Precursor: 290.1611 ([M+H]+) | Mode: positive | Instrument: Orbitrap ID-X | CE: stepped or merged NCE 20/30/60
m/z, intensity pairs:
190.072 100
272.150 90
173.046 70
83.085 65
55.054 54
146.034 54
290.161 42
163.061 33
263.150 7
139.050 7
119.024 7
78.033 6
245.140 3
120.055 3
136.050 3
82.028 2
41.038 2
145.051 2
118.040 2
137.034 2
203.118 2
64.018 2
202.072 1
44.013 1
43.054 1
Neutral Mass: 289.1539
Precursor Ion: C14H20N5O2+
Fragments: 272.150 C14H18N5O+; 190.072 C8H8N5O+; 173.046 C8H5N4O+; 119.024 C6H3N2O+; 83.085 C6H11+; 78.033 C5H4N+; 55.054 C4H7+
Neutral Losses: H2O (water) to 272.150
Formula: C14H19N5O2
Rdbe: 8
Groups: amide, alcohol, pyridine
Smiles: CC(C)(O)C(C)(C)NC(=O)c1ccc(-n2cncn2)nc1
Name: N-(3-hydroxy-2,3-dimethylbutan-2-yl)-6-(1H-1,2,4-triazol-1-yl)pyridine-3-carboxamide
